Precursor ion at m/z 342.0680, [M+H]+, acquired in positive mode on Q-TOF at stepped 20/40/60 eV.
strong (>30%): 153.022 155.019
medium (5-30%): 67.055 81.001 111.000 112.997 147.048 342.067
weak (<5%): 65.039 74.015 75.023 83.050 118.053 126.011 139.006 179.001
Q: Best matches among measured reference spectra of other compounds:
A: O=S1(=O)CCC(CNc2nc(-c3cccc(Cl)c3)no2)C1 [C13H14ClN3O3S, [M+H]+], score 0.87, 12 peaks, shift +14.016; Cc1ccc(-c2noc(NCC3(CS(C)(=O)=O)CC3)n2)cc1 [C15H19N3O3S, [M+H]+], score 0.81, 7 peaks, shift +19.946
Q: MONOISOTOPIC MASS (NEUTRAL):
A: 341.0601
Q: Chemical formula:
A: C14H16ClN3O3S
Q: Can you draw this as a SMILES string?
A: CS(=O)(=O)CC1(CNc2nc(-c3ccc(Cl)cc3)no2)CC1
